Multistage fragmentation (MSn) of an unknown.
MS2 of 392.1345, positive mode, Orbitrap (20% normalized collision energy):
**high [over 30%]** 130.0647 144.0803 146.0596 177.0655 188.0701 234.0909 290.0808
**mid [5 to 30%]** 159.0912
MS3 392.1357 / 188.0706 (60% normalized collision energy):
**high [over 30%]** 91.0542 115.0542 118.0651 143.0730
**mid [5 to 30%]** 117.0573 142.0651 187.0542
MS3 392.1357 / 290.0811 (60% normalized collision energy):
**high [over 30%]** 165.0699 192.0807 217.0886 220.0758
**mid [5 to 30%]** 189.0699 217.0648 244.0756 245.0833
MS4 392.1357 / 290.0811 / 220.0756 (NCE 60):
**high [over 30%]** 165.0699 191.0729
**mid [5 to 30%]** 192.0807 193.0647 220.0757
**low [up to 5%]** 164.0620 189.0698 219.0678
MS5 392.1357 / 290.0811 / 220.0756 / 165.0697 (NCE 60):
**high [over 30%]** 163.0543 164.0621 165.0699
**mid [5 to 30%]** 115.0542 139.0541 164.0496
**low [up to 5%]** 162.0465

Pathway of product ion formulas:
C20H18N5O4+, minus C9H8N4O2 gives C11H10NO2+
{"adduct": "[M+H]+", "formula": "C20H17N5O4", "smiles": "O=C(Cn1nnc2ccccc2c1=O)NC(Cc1c[nH]c2ccccc12)C(=O)O"}
